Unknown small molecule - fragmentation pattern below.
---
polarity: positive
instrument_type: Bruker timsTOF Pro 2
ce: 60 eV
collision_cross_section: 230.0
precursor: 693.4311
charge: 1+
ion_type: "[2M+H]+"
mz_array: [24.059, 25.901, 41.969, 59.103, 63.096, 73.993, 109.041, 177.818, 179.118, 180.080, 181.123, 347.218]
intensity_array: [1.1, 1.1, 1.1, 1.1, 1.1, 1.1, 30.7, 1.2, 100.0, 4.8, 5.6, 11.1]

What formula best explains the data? C17H26N6O2
SMILES: CCC(CC)n1ncc(C(=O)N2CCC(c3nc(=O)[nH][nH]3)CC2)c1C
